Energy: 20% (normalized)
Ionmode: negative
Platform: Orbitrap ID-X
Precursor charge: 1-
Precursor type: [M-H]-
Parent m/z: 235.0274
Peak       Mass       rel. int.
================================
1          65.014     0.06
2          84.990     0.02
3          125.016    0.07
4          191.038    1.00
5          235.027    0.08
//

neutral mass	236.0353
formula	C11H9ClN2O2
groups	carboxylic acid; benzene ring; pyrazole; aryl chloride
smiles	O=C(O)c1cnn(Cc2ccc(Cl)cc2)c1
